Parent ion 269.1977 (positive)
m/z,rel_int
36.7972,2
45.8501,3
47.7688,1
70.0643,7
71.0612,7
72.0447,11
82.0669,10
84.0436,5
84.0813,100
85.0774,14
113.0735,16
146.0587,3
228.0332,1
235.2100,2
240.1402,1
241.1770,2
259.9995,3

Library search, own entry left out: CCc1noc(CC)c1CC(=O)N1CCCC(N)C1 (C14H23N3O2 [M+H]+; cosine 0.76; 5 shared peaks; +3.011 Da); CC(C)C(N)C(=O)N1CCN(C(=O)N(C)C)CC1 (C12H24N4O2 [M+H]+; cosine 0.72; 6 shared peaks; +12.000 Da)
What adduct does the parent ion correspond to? [M+H]+
Best-fit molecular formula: C13H24N4O2
Fragment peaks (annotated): 85.0774 C4H9N2+, 84.0813 C5H10N+, 82.0669 C5H8N+, 72.0447 C3H6NO+, 71.0612 C3H7N2+
Compound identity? N,N-dimethyl-4-(piperidine-3-carbonyl)piperazine-1-carboxamide
Inferred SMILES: CN(C)C(=O)N1CCN(C(=O)C2CCCNC2)CC1
MS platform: Bruker timsTOF Pro 2
Energy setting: 60 eV
Collision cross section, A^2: 236.8
